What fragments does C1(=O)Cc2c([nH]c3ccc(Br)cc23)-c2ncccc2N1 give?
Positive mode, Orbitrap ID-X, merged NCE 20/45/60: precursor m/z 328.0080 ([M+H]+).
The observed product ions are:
strong (>30%): 220.0872 328.0082
medium (5-30%): 221.0949 248.0821 249.0898 300.0131
